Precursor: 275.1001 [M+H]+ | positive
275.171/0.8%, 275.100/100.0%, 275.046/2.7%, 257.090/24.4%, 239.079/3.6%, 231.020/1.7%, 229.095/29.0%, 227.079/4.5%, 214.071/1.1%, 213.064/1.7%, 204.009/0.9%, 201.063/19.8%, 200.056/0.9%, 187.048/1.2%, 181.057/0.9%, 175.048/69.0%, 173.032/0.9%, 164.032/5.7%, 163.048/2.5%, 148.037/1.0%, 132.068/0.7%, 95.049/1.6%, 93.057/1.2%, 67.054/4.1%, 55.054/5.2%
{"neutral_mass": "274.0929", "formula": "C12H13F3N2O2", "fragments": "257.090 C12H12F3N2O+; 239.079 C12H10F3N2+; 229.095 C11H12F3N2+; 227.079 C11H10F3N2+; 201.063 C9H8F3N2+; 175.048 C7H6F3N2+; 67.054 C5H7+; 55.054 C4H7+", "smiles": "O=C(O)C1CCN(c2ccc(C(F)(F)F)cn2)CC1", "instrument": "Orbitrap ID-X", "collision_energy": "stepped or merged NCE 20/45/60"}
